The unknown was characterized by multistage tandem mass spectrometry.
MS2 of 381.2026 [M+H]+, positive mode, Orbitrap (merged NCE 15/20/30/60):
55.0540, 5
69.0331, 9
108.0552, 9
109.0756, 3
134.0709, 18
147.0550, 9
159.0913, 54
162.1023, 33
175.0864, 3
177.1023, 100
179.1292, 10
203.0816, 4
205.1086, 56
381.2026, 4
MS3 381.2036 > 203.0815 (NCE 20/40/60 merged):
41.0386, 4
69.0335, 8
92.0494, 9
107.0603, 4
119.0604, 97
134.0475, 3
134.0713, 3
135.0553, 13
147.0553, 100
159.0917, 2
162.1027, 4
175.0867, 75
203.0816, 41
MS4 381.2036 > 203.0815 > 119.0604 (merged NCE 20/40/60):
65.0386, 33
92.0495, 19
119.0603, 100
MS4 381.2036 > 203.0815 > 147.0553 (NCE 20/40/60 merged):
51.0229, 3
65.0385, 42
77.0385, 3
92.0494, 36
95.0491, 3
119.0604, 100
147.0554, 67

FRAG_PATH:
C20H25N6O2+ -(C9H14N4)-> C11H11N2O2+ -(C4H4O2)-> C7H7N2+
C20H25N6O2+ -(C9H14N4)-> C11H11N2O2+ -(C3H4O)-> C8H7N2O+
1. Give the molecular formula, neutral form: C20H24N6O2
2. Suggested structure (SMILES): O=C(Nc1ccccc1N1CCCC1=O)NC1CCCN(c2ncccn2)C1
